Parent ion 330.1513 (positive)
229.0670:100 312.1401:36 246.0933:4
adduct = [M+H]+
neutral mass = 329.1427
formula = C19H20FNO3
fragments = 312.1401 C19H19FNO2+, 246.0933 C14H13FNO2+, 229.0670 C14H10FO2+
groups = amide, alcohol, methoxy, benzene ring, aryl fluoride
smiles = COc1ccc(-c2ccc(C(=O)NCC3(CO)CC3)c(F)c2)cc1
instrument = Bruker timsTOF Pro 2
collision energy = 20 eV
ccs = 268.3
